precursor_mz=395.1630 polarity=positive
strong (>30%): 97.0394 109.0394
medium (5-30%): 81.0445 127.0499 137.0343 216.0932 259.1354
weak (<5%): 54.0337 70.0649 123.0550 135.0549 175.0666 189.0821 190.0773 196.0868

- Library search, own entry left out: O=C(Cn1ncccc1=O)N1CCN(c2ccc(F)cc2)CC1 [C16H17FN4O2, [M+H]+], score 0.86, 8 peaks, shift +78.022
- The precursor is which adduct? [M+H]+
- Formula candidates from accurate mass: C20H19FN6O2 (+0.9 ppm), C17H23ClF4N4 (+2.5 ppm), C9H28Cl2N10OS (+3.0 ppm), C23H18N6O (+3.8 ppm), C16H27FN2O6S (-4.2 ppm); 67 CHNOPSFCl formulas within 5 ppm
- What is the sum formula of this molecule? C20H19FN6O2
- Which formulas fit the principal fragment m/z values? 259.1354 C14H16FN4+; 216.0932 C12H11FN3+; 137.0343 C6H5N2O2+; 123.0550 C6H7N2O+; 109.0394 C5H5N2O+; 97.0394 C4H5N2O+; 81.0445 C4H5N2+
- Identify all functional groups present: amide, benzene ring, piperazine, pyrimidine, aryl fluoride
- Which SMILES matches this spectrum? O=C(Cn1ncccc1=O)N1CCN(c2ncnc(-c3ccccc3)c2F)CC1
- Which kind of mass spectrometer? Orbitrap ID-X
- Energy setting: NCE 60%
